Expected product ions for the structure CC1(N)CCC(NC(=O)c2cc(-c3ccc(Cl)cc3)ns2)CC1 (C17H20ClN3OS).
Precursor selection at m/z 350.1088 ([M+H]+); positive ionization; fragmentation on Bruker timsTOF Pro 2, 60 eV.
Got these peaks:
# dominant
67.055 [C5H7+], 95.086 [C7H11+], 195.999 [C9H7ClNS+]
# intermediate
77.039 [C6H5+], 80.062 [C6H8+], 91.055 [C7H7+], 93.071 [C7H9+], 111.000 [C6H4Cl+], 116.050, 133.011, 160.022 [C9H6NS+], 193.984 [C9H5ClNS+], 221.978 [C10H5ClNOS+]
# minor
65.039 [C5H5+]
CCS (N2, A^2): 193.4
